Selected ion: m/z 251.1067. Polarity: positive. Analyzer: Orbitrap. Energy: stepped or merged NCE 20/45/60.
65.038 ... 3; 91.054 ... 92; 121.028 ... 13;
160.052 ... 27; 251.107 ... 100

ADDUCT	[M+H]+
FORMULA	C17H14O2
CLASS	Organoheterocyclic compounds > Benzopyrans
NP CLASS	Polyketides / Chromanes
GROUPS	benzene ring
NAME	2-(2-Phenylethyl)chromone
SMILES	O=c1cc(CCc2ccccc2)oc2ccccc12
